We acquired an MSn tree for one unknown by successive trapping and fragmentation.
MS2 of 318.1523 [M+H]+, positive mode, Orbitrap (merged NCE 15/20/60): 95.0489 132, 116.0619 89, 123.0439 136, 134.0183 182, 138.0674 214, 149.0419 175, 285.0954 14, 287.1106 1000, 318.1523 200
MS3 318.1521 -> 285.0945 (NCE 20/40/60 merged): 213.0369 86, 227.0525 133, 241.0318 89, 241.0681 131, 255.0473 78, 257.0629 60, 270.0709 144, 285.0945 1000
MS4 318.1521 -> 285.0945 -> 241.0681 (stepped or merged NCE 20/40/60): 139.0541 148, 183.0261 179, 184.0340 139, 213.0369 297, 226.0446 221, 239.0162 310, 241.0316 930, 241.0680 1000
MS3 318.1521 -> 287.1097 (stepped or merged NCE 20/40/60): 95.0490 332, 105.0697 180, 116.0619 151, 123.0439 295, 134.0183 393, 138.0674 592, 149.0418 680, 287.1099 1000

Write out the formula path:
C18H24NO2S+ -(CH7N)-> C17H17O2S+ -(C2H4O)-> C15H13OS+
C18H24NO2S+ -(CH5N)-> C17H19O2S+
1. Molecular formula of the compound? C18H23NO2S
2. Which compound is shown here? N-(2-{2-[(3,4-dimethoxyphenyl)sulfanyl]phenyl}-1-methylethyl)-N-methylamine
3. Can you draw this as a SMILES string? CNC(C)Cc1ccccc1Sc1ccc(OC)c(OC)c1
